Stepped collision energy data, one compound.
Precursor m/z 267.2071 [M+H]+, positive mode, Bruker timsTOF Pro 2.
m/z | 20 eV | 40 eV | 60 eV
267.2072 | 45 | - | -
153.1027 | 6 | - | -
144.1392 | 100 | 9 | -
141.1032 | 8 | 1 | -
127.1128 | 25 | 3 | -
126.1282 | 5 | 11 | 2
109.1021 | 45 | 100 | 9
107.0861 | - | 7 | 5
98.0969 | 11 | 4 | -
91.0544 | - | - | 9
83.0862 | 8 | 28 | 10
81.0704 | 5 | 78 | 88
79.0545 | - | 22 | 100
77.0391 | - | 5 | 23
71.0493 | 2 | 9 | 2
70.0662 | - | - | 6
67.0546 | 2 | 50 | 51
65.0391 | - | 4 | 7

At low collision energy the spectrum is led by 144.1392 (C8H18NO+); at high energy, 79.0545 (C6H7+) takes over.
Major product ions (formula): 144.1392 C8H18NO+; 127.1128 C8H15O+; 126.1282 C8H16N+; 109.1021 C8H13+; 98.0969 C6H12N+; 83.0862 C6H11+; 81.0704 C6H9+; 79.0545 C6H7+
Best-fit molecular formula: C15H26N2O2
SMILES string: CC(C)C1OCCC1CNC(=O)NC1CC=CCC1
Q: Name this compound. 1-(cyclohex-3-en-1-yl)-3-{[(2R,3R)-2-(propan-2-yl)oxolan-3-yl]methyl}urea
